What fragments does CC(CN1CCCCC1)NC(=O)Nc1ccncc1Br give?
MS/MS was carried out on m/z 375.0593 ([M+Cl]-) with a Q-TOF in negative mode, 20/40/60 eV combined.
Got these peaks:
| mass/charge | rel_int |
| :--- | :--- |
| 91.0289 | 8 |
| 170.9562 | 100 |
| 339.0816 | 31 |
CCS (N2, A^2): 192.7
